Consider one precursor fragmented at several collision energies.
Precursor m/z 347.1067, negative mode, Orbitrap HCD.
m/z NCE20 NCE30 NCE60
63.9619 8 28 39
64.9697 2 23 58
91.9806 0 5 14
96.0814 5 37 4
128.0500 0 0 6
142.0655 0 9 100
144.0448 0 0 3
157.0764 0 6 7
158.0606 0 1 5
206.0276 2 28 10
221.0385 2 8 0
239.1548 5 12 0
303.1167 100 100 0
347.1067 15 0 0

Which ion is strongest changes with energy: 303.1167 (C16H19N2O2S-) at the low end, 142.0655 (C10H8N-) at the high end.
1. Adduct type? [M-H]-
2. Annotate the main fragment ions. 303.1167 C16H19N2O2S-; 206.0276 C10H8NO2S-; 142.0655 C10H8N-; 96.0814 C6H10N-; 91.9806 CH2NO2S-; 64.9697 HO2S-; 63.9619 O2S-
3. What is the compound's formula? C17H20N2O4S
4. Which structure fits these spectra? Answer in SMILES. CCC1C(C(=O)O)CCN1S(=O)(=O)c1c(C)ccc2cccnc12
